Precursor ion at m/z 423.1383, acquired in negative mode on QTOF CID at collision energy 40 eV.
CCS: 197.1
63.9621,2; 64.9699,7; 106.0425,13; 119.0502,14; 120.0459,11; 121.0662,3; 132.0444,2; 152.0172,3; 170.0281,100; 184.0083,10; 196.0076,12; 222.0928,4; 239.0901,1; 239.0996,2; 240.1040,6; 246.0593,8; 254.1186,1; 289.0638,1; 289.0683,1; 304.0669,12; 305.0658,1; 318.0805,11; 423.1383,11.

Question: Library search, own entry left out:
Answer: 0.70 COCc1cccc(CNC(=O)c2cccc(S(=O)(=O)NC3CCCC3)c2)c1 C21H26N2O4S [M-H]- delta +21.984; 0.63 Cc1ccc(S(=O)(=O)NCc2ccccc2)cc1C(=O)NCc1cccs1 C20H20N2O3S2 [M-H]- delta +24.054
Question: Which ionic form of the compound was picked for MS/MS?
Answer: [M-H]-
Question: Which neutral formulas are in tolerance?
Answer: C23H24N2O4S (-0.2 ppm), C21H29O5PS (-4.1 ppm), C13H28O15 (+6.5 ppm), C14H26ClF4N4O2P (+8.9 ppm); 214 CHNOPSFCl formulas within 10 ppm
Question: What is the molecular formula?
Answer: C23H24N2O4S
Question: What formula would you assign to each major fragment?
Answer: 318.0805 C16H16NO4S-; 304.0669 C15H14NO4S-; 196.0076 C8H6NO3S-; 184.0083 C7H6NO3S-; 170.0281 C7H8NO2S-; 120.0459 C7H6NO-; 119.0502 C8H7O-; 106.0425 C7H6O-
Question: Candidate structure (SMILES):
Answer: COc1ccccc1CCNC(=O)c1cccc(S(=O)(=O)NCc2ccccc2)c1
Question: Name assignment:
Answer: 3-(benzylsulfamoyl)-N-[2-(2-methoxyphenyl)ethyl]benzamide
